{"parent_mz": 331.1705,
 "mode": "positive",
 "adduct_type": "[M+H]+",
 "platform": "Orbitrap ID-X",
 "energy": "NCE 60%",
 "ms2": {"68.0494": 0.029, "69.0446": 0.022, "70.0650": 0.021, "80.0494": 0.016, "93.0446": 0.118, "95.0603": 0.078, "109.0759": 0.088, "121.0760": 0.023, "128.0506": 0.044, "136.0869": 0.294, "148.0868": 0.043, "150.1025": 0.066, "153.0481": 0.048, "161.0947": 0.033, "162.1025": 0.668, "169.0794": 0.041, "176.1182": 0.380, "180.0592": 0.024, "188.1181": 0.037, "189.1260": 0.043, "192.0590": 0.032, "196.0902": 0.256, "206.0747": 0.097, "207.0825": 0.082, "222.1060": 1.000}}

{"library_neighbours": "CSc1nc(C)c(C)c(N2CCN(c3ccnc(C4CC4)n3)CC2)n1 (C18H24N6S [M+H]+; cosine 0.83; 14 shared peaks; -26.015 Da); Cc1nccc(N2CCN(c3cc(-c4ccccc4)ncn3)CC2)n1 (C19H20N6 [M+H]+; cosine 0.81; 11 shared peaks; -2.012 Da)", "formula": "C16H22N6S", "smiles": "N1(c2cc(CC)nc(SC)n2)CCN(c2ccnc(C)n2)CC1"}
